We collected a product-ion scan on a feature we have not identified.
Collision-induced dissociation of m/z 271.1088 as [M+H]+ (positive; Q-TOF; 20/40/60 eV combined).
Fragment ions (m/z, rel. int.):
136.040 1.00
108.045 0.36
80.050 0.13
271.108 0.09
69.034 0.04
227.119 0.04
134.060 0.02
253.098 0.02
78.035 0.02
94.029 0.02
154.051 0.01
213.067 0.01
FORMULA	C15H14N2O3
SMILES	C1(c2ocnc2C(=O)Nc2ccc3c(c2)COC3)CC1
NAME	5-cyclopropyl-N-(1,3-dihydro-2-benzofuran-5-yl)-1,3-oxazole-4-carboxamide
